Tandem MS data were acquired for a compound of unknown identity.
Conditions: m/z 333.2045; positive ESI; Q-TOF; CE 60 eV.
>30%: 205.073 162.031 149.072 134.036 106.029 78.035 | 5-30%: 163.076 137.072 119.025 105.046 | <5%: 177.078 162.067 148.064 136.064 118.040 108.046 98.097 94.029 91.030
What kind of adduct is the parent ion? [M+H]+
Formula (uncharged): C16H24N6O2
Give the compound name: 3-oxo-N-[2-(3,3,4-trimethylpiperazin-1-yl)ethyl]-2H,3H-[1,2,4]triazolo[4,3-a]pyridine-6-carboxamide
Structure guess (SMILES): CN1CCN(CCNC(=O)c2ccc3n[nH]c(=O)n3c2)CC1(C)C
